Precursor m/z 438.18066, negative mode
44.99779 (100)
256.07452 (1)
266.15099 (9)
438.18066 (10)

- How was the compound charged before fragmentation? [M+HCOO]-
- Uncharged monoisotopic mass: 393.1819
- Empirical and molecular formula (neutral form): C20H28ClN3O3
- Fragment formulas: 266.15099 C13H20N3O3-
- What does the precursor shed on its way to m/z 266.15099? C8H9ClO2
- Give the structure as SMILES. CC(=O)N1CCC(CNC(=O)N2CCC(O)(Cc3cccc(Cl)c3)C2)CC1
- MS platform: Orbitrap ID-X
- Which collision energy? merged NCE 15/20/60
